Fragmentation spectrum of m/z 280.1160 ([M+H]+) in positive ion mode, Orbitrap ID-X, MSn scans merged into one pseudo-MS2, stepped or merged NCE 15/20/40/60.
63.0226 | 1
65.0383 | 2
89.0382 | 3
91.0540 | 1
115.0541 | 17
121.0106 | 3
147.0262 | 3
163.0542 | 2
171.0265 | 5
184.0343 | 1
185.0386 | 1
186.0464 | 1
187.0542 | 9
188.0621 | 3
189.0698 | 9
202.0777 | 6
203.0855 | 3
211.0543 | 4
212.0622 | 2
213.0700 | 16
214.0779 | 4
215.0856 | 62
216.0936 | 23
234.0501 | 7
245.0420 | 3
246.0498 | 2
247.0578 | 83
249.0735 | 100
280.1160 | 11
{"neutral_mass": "279.1082", "formula": "C18H17NS", "precursor_ion": "C18H18NS+", "name": "IFN alpha-IFNAR-IN-1", "smiles": "CNCc1ccccc1Sc1cccc2ccccc12"}
